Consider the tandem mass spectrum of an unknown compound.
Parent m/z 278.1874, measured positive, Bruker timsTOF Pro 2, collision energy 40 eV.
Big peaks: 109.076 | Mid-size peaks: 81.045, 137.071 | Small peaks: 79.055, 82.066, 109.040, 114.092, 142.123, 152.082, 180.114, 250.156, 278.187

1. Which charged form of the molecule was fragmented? [M+H]+
2. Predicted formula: C15H23N3O2
3. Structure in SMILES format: CCn1cc(CC(=O)N2CCOCC2C2CCC2)cn1
